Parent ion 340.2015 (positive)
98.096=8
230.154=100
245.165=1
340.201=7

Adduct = [M+H]+
Formula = C20H25N3O2
Fragments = 230.154 C15H20NO+; 98.096 C6H12N+
Smiles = Cc1ccc(CC(=O)N2CCCC(COc3ncc(C)cn3)C2)cc1
Instrument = Orbitrap ID-X
Collision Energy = 15% (normalized)
